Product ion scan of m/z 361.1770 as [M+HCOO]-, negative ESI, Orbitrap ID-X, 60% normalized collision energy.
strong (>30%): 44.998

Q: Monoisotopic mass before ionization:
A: 316.1787
Q: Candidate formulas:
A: C18H24N2O3 (+0.3 ppm), C10H26ClFN6O2 (-0.6 ppm), C13H27F3N2OS (-2.6 ppm), C14H28F3O2P (+2.8 ppm), C12H25N6O2P (+3.6 ppm); 14 CHNOPSFCl formulas within 5 ppm
Q: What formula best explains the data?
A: C18H24N2O3
Q: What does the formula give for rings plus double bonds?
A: 8
Q: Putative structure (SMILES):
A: CNC(=O)c1cccc(C(=O)N2CCC(C3CCOCC3)C2)c1
